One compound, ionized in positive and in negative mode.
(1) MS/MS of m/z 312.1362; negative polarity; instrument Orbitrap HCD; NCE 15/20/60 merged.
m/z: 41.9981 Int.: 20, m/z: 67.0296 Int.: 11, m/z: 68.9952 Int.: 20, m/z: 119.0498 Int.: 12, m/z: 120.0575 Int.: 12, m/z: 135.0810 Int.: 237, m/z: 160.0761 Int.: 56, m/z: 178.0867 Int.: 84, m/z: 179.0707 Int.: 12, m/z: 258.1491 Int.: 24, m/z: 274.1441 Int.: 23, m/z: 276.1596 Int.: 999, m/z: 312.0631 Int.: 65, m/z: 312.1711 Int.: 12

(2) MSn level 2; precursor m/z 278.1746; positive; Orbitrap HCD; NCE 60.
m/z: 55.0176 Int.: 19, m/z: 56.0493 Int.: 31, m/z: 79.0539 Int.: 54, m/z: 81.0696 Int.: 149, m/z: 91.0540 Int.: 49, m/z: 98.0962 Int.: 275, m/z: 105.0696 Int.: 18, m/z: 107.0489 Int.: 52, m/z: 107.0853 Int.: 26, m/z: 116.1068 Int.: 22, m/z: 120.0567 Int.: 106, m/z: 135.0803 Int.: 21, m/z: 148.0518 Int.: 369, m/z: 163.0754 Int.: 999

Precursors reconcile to 277.1668 from 312.1362 as [M+Cl]-, 277.1673 from 278.1746 as [M+H]+.
{"formula": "C16H23NO3", "fragments": "from the [M+Cl]- precursor, 276.1596 C16H22NO3-, 178.0867 C10H12NO2-, 160.0761 C10H10NO-, 135.0810 C9H11O-", "smiles": "Oc1cc(C(C)C)ccc1C(=O)NC1CCCCC1O"}
